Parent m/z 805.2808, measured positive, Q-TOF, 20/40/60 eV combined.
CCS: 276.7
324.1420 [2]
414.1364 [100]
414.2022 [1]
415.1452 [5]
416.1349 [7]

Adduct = [2M+Na]+
Neutral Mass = 391.1474
Formula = C17H24ClF2N3O3
